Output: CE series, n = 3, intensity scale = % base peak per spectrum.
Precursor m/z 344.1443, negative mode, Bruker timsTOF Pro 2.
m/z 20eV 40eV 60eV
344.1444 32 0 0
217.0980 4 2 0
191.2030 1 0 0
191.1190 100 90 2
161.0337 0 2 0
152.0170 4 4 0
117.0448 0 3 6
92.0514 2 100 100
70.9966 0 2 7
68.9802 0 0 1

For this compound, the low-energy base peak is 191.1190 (C11H15N2O-) and the high-energy base peak is 92.0514 (C6H6N-).
Q: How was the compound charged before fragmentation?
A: [M-H]-
Q: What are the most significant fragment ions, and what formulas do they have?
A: 191.1190 C11H15N2O-, 92.0514 C6H6N-
Q: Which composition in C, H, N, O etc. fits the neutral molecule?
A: C18H23N3O2S
Q: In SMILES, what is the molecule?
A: CCc1nc(CC(=O)Nc2ccccc2C(=O)NC(C)CC)cs1
Q: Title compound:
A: N-(butan-2-yl)-2-[2-(2-ethyl-1,3-thiazol-4-yl)acetamido]benzamide
